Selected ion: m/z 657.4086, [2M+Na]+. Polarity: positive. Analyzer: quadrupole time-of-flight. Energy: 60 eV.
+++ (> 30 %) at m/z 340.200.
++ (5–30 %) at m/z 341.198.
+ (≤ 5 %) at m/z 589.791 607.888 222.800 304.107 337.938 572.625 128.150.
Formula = C18H27N3O2
Precursor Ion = C36H54N6NaO4+
Groups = amide; tertiary amine; pyridine; piperidine
Smiles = CC(CNC(=O)c1cc2c(cn1)OCCC2)CN1CCCCC1
